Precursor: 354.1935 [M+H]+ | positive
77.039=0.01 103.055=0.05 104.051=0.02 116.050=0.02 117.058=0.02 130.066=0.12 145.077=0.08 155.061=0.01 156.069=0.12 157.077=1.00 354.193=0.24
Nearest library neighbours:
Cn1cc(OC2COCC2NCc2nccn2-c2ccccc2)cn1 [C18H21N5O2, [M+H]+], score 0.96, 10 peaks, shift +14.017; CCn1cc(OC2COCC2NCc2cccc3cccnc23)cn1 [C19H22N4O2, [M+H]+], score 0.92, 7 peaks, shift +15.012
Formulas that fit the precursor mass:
C16H32FNO2S2 (+1.1 ppm), C11H25ClFN9O (+2.2 ppm), C18H28ClN3O2 (-2.2 ppm), C19H23N5O2 (+3.0 ppm), C16H33ClNO3P (-6.9 ppm); 34 CHNOPSFCl formulas within 10 ppm
What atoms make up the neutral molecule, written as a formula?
C19H23N5O2
Which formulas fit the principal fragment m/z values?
157.077 C10H9N2+, 156.069 C10H8N2+, 145.077 C9H9N2+
What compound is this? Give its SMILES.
c1cnc(CNC2COCC2Oc2cnn(CC)c2)n1-c1ccccc1
Instrument:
Bruker timsTOF Pro 2
CE:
20/40/60 eV combined
Collision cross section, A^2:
187.6
